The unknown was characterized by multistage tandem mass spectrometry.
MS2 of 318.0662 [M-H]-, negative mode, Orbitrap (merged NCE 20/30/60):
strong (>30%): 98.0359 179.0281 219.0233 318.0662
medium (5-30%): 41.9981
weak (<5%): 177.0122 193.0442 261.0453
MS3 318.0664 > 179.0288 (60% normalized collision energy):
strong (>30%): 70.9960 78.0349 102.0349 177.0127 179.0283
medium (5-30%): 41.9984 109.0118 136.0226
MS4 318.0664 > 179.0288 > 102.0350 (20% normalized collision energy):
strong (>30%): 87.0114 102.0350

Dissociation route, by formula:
C13H12N5O3S- -(C5H5N3O2)-> C8H7N2OS-
Formula: C13H13N5O3S
Smiles: Cc1noc(NC(=O)Cn2cnc3sc(C)c(C)c3c2=O)n1
